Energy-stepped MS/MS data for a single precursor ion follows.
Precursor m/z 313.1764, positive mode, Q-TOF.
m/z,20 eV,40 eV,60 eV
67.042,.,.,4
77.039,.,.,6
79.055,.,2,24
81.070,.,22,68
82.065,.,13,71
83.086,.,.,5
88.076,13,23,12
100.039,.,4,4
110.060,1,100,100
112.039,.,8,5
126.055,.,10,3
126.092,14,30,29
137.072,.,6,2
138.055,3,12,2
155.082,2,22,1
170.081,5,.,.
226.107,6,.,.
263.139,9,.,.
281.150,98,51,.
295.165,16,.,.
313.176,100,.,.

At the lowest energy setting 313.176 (C15H25N2O5+) is the base peak; at the highest, 110.060 (C6H8NO+) is.
Precursor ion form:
[M+H]+
Formula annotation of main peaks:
295.165 C15H23N2O4+; 281.150 C14H21N2O4+; 155.082 C7H11N2O2+; 138.055 C7H8NO2+; 126.092 C7H12NO+; 126.055 C6H8NO2+; 110.060 C6H8NO+; 88.076 C4H10NO+
Elemental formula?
C15H24N2O5
Translate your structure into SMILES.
COCCN1CC(C(=O)NC2CCC(C(=O)O)CC2)CC1=O
Identify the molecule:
4-[1-(2-methoxyethyl)-5-oxopyrrolidine-3-amido]cyclohexane-1-carboxylic acid
